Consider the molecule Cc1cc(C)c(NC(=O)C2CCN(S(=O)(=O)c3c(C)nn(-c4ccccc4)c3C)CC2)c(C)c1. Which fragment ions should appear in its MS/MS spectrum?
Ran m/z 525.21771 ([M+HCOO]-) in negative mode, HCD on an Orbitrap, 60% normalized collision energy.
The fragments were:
idx	Peak m/z	I %
1	44.99791	5
2	78.97321	4
3	134.09756	4
4	171.09299	16
5	235.05509	7
6	250.06609	100
